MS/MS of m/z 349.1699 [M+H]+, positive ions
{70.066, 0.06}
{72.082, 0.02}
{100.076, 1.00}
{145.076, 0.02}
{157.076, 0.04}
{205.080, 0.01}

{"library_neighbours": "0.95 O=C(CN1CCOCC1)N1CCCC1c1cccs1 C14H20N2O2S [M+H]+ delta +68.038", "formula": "C17H24N4O2S", "diagnostic_ions": "100.076 = methylene-morpholinium", "groups": "amide; tertiary amine; thioether; benzene ring; morpholine; imidazole", "smiles": "CSCCC(NC(=O)C1COCCN1C)c1nc2ccccc2[nH]1", "name": "N-[1-(1H-1,3-benzodiazol-2-yl)-3-(methylsulfanyl)propyl]-4-methylmorpholine-3-carboxamide", "instrument": "Bruker timsTOF Pro 2", "collision_energy": "40 eV", "ccs": "183.2"}
